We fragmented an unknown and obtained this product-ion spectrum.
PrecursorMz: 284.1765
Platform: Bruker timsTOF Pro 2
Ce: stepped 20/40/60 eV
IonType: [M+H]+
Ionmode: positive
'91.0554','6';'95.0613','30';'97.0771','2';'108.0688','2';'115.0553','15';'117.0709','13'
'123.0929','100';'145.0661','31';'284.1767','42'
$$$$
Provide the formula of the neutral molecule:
C17H21N3O
Translate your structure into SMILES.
CCn1ccnc1C(C)NC(=O)c1ccc2c(c1)CCC2
Compound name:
N-[1-(1-ethyl-1H-imidazol-2-yl)ethyl]-2,3-dihydro-1H-indene-5-carboxamide
